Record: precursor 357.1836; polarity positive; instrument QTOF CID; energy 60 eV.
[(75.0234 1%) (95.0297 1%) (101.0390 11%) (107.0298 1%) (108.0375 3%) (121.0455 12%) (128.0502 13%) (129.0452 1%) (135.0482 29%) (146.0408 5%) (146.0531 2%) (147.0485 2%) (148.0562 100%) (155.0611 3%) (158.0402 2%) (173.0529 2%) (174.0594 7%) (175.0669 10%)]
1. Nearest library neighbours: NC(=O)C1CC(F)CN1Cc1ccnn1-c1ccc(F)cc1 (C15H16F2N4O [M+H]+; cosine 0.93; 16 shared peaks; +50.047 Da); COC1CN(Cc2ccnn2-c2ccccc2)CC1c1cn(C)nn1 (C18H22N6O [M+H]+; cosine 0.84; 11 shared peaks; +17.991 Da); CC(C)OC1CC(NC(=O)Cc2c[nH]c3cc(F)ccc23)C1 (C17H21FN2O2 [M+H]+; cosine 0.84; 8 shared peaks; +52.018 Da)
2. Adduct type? [M+H]+
3. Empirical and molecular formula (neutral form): C18H21FN6O
4. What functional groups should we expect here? methoxy, tertiary amine, benzene ring, pyrrolidine, pyrazole, aryl fluoride
5. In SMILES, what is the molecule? COC1CN(Cc2ccnn2-c2ccc(F)cc2)CC1c1cn(C)nn1
6. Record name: 4-[(3S,4S)-1-{[1-(4-fluorophenyl)-1H-pyrazol-5-yl]methyl}-4-methoxypyrrolidin-3-yl]-1-methyl-1H-1,2,3-triazole
